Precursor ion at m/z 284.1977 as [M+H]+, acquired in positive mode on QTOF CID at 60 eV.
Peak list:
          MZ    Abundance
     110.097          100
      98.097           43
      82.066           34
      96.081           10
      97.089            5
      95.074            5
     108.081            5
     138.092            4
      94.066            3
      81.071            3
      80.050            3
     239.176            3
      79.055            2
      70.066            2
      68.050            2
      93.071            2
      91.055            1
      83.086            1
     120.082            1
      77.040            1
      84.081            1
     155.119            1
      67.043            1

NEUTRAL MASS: 283.1896
PRECURSOR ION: C14H26N3O3+
FORMULA: C14H25N3O3
RDBE: 4
SMILES: CC1(C(N)=O)CCCCN1CC(=O)NC1CCOCC1
NAME: 2-methyl-1-{[(oxan-4-yl)carbamoyl]methyl}piperidine-2-carboxamide
